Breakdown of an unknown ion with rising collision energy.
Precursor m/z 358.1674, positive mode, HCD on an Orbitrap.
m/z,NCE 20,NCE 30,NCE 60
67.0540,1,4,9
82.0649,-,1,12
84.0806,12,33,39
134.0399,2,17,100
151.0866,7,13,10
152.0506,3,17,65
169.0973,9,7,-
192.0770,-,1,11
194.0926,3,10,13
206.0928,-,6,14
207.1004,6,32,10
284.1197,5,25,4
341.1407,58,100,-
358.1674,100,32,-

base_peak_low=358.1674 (C18H21FN5O2+); base_peak_high=134.0399 (C8H5FN+)
- Determine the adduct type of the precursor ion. [M+H]+
- Assign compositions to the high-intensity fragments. 341.1407 C18H18FN4O2+; 284.1197 C16H15FN3O+; 207.1004 C10H13N3O2+; 206.0928 C10H12N3O2+; 194.0926 C9H12N3O2+; 192.0770 C9H10N3O2+; 134.0399 C8H5FN+; 84.0806 C5H10N+
- Neutral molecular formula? C18H20FN5O2
- Class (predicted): Benzene and substituted derivatives / Benzonitriles
- Annotation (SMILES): C(c1cc(F)ccc1C#N)n1c(N2CCCC(N)C2)cc(=O)n(C)c1=O
- Substance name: Trelagliptin
